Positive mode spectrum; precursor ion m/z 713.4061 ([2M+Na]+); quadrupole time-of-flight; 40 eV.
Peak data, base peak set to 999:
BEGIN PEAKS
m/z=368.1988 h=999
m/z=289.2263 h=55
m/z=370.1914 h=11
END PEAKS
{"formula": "C16H31N3O3S"}
